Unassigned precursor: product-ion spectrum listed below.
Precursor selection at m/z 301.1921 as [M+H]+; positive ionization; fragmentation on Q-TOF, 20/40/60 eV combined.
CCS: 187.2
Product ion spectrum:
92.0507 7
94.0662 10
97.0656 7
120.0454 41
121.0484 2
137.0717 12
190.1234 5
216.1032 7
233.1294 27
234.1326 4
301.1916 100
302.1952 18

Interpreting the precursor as [M+H]+ gives M = 301.1921 - 1.0073, i.e. 300.1848 Da.
19 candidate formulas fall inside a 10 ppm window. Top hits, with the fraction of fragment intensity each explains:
C11H24N8S +1.2 ppm, 41%
C18H24N2O2 +3.5 ppm, 83%
C8H22F2N8O2 +4.8 ppm, 33%
C13H25ClN6 +6.3 ppm, 79%
C11H21FN8O +8.6 ppm, 78%
Note: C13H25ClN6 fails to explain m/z 97.0656, but C18H24N2O2 accounts for it as C6H9O+.
Consensus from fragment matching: C18H24N2O2 (+3.5 ppm error, RDBE 8).
Peak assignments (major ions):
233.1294 C13H17N2O2+, loss of C5H8
216.1032 C13H14NO2+, loss of C5H11N
190.1234 C12H16NO+, loss of C6H9NO
137.0717 C7H9N2O+, loss of C11H16O
120.0454 C7H6NO+, loss of C11H19NO
97.0656 C6H9O+, loss of C12H16N2O
94.0662 C6H8N+, loss of C12H17NO2
92.0507 C6H6N+, loss of C12H19NO2
Explained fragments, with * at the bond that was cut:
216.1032 *C(=O)c1ccc(NC(=O)C2CC2(C)C)cc1
137.0717 *NC(=O)c1ccc(N*)cc1
97.0656 *C(=O)C1CC1(C)C
94.0662 *Nc1ccc(*)cc1
The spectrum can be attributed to N-cyclopentyl-4-[(1S)-2,2-dimethylcyclopropaneamido]benzamide, C18H24N2O2, c1cc(C(=O)NC2CCCC2)ccc1NC(=O)C1CC1(C)C.
